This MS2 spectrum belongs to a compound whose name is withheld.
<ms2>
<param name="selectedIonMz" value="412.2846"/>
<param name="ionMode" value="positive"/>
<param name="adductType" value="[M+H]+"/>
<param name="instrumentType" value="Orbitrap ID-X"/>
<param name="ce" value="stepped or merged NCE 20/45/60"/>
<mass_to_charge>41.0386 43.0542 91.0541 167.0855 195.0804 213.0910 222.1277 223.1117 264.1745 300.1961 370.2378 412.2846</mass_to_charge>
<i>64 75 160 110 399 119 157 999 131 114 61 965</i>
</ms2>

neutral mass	411.2773
precursor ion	C26H38NO3+
fragments	300.1961 C19H26NO2+, 264.1745 C19H22N+, 223.1117 C16H15O+, 213.0910 C14H13O2+, 195.0804 C14H11O+, 167.0855 C13H11+, 91.0541 C7H7+, 43.0542 C3H7+
diagnostic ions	91.0541 = benzyl/tropylium
formula	C26H37NO3
rdbe	9
class	Benzene and substituted derivatives / Diphenylmethanes
groups	ester; alcohol; tertiary amine; benzene ring
smiles	CC(C)N(CCC(c1ccccc1)c1cc(CO)ccc1OC(=O)C(C)C)C(C)C
name	Fesoterodine
